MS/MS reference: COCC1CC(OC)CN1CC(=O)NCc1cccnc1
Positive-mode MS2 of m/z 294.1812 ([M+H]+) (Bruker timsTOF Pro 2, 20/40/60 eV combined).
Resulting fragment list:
[67.0547:4% = C5H7+ | 71.0495:7% = C4H7O+ | 80.0497:4% = C5H6N+ | 86.0603:11% = C4H8NO+ | 92.0503:11% = C6H6N+ | 94.0658:30% = C6H8N+ | 96.0815:7% = C6H10N+ | 97.0654:10% = C6H9O+ | 109.0764:2% = C6H9N2+ | 126.0921:17% = C7H12NO+ | 128.1079:5% = C7H14NO+ | 135.0559:3% = C7H7N2O+ | 137.0710:4% = C7H9N2O+ | 158.1183:100% = C8H16NO2+ | 230.1289:10% = C13H16N3O+ | 262.1553:33% = C14H20N3O2+ | 294.1814:74% = C15H24N3O3+]
